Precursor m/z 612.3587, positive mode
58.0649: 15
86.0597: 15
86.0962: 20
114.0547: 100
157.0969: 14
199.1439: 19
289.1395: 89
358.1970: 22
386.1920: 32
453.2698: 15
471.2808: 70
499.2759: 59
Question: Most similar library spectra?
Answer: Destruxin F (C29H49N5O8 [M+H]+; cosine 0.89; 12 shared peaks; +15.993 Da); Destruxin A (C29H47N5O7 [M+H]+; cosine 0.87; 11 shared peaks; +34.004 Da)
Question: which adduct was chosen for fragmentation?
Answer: [M+H]+
Question: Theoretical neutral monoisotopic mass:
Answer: 611.3530
Question: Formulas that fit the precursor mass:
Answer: C34H55Cl2NO4 (+1.0 ppm), C25H50F5N5O4S (+1.7 ppm), C29H49N5O9 (-2.6 ppm); 142 CHNOPSFCl formulas within 5 ppm
Question: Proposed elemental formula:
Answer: C29H49N5O9
Question: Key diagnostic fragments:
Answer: 86.0962 = leucine/isoleucine immonium
Question: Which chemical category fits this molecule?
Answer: Peptidomimetics / Depsipeptides
Question: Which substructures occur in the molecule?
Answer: lactone; lactam; alcohol; pyrrolidine
Question: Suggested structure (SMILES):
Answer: CCC(C)C1NC(=O)C2CCCN2C(=O)C(CC(O)CO)OC(=O)CCNC(=O)C(C)N(C)C(=O)C(C(C)C)N(C)C1=O
Question: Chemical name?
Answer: Destruxin Ed1
Question: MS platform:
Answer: Orbitrap ID-X
Question: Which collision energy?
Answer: NCE 30%
